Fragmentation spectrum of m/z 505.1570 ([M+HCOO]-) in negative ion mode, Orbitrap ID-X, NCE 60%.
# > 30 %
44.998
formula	C19H26F2N4O5S
fragments	44.998 CHO2-
class	Diazinanes / Piperazines
smiles	CCOC(=O)N1CCN(c2nc(F)c3c(c2F)S(=O)(=O)CCN3CC2CCCO2)CC1
